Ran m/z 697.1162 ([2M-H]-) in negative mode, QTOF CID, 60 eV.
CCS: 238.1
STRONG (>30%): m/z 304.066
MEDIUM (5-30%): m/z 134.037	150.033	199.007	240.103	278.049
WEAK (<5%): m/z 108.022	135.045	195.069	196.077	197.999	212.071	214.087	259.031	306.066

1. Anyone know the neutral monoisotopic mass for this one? 349.0620
2. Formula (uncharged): C16H15NO6S
3. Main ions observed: 304.066 C15H14NO4S-; 278.049 C13H12NO4S-; 199.007 C8H7O4S-; 197.999 C8H6O4S-; 135.045 C8H7O2-; 134.037 C8H6O2-
4. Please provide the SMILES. O=C(O)Cc1cccc(NS(=O)(=O)c2cccc3c2OCCO3)c1
